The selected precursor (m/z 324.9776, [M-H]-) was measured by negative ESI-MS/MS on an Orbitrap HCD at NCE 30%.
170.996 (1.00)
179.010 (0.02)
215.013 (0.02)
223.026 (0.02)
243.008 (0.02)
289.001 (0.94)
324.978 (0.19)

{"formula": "C13H8Cl2N2O4", "precursor_ion": "C13H7Cl2N2O4-", "fragments": "289.001 C13H6ClN2O4-, 170.996 C6H4ClN2O2-", "class": "Benzenoids > Benzene and substituted derivatives > Anilides", "smiles": "O=C(Nc1ccc([N+](=O)[O-])cc1Cl)c1cc(Cl)ccc1O", "name": "niclosamide"}
